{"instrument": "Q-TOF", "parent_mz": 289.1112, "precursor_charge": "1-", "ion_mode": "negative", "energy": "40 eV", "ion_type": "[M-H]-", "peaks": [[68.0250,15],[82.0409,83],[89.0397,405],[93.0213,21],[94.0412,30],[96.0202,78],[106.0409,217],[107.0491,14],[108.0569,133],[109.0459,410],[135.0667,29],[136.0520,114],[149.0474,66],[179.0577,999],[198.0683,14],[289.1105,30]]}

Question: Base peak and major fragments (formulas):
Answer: 179.0577 C7H7N4O2-; 109.0459 C7H6F-; 89.0397 C7H5-
Question: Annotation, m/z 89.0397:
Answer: C7H5-
Question: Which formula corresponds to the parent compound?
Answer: C14H15FN4O2
Question: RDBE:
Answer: 9
Question: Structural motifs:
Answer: amide, benzene ring, aryl fluoride
Question: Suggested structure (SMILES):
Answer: Cc1cccc(C(=O)NC2CCOC2c2ncn[nH]2)c1F
